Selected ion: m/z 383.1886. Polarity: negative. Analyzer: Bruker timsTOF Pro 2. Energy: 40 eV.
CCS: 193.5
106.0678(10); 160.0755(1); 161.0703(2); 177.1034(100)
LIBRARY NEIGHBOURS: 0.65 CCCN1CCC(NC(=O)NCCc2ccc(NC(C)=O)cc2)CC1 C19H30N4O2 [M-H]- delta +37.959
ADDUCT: [M-H]-
CANDIDATE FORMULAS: C21H25FN4O2 (-0.7 ppm), C14H22F2N10O (+3.3 ppm), C15H32N2O7S (+7.4 ppm); 66 CHNOPSFCl formulas within 10 ppm
FORMULA: C21H25FN4O2
FRAGMENTS: 177.1034 C10H13N2O-
SMILES: CC(NC(=O)NC1CCN(c2ccccc2F)C1)C(=O)NCc1ccccc1
